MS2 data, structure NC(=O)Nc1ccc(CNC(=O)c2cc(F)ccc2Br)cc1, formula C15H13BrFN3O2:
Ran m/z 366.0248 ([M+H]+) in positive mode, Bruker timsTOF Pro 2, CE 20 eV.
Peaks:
ProductMz  I [%]      Ion
================================
106.066    39         C7H8N+
137.072    15
149.072    100        C8H9N2O+
CCS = 176.3
